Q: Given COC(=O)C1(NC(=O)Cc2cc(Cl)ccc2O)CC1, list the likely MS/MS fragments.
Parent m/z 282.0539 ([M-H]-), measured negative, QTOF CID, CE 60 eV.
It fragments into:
#1 179.027(54)
#2 166.992(247) (C8H4ClO2-)
#3 164.999(63) (C8H4ClNO-)
#4 150.993(420)
#5 141.011(1000) (C7H6ClO-)
#6 131.013(507) (C8H3O2-)
#7 115.020(190) (C8H3O-)
#8 105.034(368) (C7H5O-)
#9 103.018(221) (C7H3O-)
#10 75.023(228) (C6H3-)
